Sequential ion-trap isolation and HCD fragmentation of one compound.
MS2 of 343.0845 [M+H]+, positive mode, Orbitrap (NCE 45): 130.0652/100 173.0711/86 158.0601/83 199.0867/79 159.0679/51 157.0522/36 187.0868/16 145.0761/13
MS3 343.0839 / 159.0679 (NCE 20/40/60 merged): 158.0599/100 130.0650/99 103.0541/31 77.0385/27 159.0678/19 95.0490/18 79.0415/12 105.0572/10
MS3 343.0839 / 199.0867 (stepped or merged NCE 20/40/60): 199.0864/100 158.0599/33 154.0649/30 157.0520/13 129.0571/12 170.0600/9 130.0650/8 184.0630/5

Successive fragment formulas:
C18H16ClN2O3+, minus C6H5ClO2 gives C12H11N2O+
Q: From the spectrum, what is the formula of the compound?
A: C18H15ClN2O3
Q: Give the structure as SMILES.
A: O=C(COc1ccc(Cl)cc1)NCc1cccnc1-c1ccco1
